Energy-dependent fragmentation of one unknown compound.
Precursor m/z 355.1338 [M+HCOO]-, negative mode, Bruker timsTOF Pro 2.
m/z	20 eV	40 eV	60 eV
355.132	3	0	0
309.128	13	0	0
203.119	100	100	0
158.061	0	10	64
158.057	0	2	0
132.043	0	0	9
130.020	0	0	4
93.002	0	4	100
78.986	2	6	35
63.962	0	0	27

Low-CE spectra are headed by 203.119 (C12H15N2O-); high-CE spectra are headed by 93.002 (C2H5O2S-).
fragments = 309.128 C15H21N2O3S-, 203.119 C12H15N2O-, 158.061 C10H8NO-, 93.002 C2H5O2S-, 78.986 CH3O2S-, 63.962 O2S-
formula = C15H22N2O3S
smiles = CS(=O)(=O)CCNC(=O)NC(c1ccccc1)C1CCC1
